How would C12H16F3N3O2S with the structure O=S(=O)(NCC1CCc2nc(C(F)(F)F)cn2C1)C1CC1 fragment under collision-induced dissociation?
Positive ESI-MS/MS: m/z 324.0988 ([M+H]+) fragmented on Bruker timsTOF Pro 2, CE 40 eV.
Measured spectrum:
[105.0011,14](C3H5O2S+) [134.0277,17](C4H8NO2S+) [143.0423,6] [149.0333,10](C5H4F3N2+) [150.0410,71] [163.0487,15](C6H6F3N2+) [163.0666,8](C9H8FN2+) [164.0565,19] [168.0497,5] [169.0581,8] [170.0655,6] [171.0736,6] [175.0489,6](C7H6F3N2+) [183.0737,36] [189.0644,70](C8H8F3N2+) [190.0707,61] [201.0645,8](C9H8F3N2+) [203.0800,48](C9H10F3N2+) [304.0930,87](C12H16F2N3O2S+) [324.0999,100](C12H17F3N3O2S+)
CCS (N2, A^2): 163.0
